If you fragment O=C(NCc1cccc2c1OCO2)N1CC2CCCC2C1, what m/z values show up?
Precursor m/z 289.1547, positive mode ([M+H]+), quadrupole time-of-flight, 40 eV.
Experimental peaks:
strong (>30%): 135.044 95.086
medium (5-30%): 138.092 77.039 112.113 79.055
weak (<5%): 105.034 93.070
CCS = 168.7
